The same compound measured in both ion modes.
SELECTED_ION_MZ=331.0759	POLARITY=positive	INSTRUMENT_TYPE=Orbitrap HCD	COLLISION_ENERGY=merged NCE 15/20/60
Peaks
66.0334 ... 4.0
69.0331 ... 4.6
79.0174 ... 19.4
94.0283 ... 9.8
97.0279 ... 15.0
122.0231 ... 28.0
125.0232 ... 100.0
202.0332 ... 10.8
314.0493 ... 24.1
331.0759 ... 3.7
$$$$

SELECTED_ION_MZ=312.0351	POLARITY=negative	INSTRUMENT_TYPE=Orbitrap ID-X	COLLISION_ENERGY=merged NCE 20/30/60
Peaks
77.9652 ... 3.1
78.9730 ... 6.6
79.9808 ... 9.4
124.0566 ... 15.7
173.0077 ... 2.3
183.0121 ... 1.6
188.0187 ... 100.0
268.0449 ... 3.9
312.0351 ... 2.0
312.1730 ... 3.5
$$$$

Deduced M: 313.0421 from 331.0759 as [M+NH4]+; 313.0424 from 312.0351 as [M-H]-.
{"formula": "C13H12FNO5S", "fragments": "from the [M+NH4]+ precursor, 314.0493 C13H13FNO5S+; 125.0232 C6H5O3+; 122.0231 C6H4NO2+; 97.0279 C5H5O2+; 79.0174 C5H3O+", "smiles": "Cc1cc(F)ccc1S(=O)(=O)NCc1ccc(C(=O)O)o1"}
